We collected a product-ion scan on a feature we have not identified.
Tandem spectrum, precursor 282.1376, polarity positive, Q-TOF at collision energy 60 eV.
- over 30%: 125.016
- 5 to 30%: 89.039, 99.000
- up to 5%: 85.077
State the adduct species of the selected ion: [M+H]+. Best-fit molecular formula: C14H20ClN3O. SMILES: CC(N)C(=O)N1CCN(Cc2cccc(Cl)c2)CC1.
